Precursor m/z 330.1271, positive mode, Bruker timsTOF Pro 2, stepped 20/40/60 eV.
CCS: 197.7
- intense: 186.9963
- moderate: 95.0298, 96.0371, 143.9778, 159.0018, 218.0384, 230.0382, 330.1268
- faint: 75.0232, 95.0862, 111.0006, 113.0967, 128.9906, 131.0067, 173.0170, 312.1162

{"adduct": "[M+H]+", "formula": "C16H21ClFNO3", "smiles": "COc1cc(Cl)c(F)c(C(=O)N(C)CCC2CCOCC2)c1"}
